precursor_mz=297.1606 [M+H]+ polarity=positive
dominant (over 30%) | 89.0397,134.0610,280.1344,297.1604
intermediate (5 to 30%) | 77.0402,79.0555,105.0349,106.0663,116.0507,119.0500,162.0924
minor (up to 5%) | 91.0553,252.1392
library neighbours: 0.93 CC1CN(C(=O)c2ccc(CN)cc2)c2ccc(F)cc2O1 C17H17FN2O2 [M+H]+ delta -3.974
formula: C18H20N2O2
diagnostic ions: 105.0349 = benzoyl, 91.0553 = benzyl/tropylium, 77.0402 = phenyl
smiles: Cc1ccc2c(c1)OC(C)CN2C(=O)c1ccc(CN)cc1
instrument: Bruker timsTOF Pro 2
collision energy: 20/40/60 eV combined
ccs: 171.7
